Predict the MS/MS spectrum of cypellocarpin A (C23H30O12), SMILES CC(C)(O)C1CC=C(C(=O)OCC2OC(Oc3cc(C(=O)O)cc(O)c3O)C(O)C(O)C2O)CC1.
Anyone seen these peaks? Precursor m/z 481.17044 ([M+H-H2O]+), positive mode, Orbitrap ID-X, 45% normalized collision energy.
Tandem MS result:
tall [>30%]: [93.06966, 149.09607]
medium [5-30%]: [69.03327, 79.05403, 81.03326, 85.02809, 97.02817, 109.02831, 111.04368, 121.10105, 147.08048, 167.10677]
short [<5%]: [57.06983, 91.05395, 153.01823, 293.14069]
